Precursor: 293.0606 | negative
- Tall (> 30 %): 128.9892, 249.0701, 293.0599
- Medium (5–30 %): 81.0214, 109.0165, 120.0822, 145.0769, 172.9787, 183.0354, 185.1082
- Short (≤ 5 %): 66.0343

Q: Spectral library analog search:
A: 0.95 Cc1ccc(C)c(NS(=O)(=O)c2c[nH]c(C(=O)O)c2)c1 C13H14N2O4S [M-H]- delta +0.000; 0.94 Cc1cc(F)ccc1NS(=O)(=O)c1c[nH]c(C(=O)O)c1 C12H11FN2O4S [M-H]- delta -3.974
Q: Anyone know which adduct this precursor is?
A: [M-H]-
Q: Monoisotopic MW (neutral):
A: 294.0674
Q: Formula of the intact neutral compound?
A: C13H14N2O4S
Q: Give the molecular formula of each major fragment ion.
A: 249.0701 C12H13N2O2S-, 183.0354 C8H9NO2S-, 172.9787 C5H3NO4S-, 128.9892 C4H3NO2S-, 120.0822 C8H10N-, 109.0165 C5H3NO2-, 66.0343 C4H4N-
Q: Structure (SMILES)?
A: Cc1cccc(NS(=O)(=O)c2c[nH]c(C(=O)O)c2)c1C
Q: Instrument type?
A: Bruker timsTOF Pro 2
Q: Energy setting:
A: stepped 20/40/60 eV
Q: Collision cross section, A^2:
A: 160.6
